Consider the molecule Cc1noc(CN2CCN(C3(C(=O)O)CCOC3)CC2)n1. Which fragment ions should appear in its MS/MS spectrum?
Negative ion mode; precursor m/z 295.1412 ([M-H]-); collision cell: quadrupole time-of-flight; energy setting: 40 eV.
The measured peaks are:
67.030:10 69.046:30 82.018:4 82.067:10 95.025:37 95.062:3 96.033:92 107.063:4 109.078:67 110.035:4 122.036:10 135.055:3 137.059:9 167.093:4 183.078:100 205.110:13 211.108:8 221.140:4
CCS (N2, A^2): 175.8
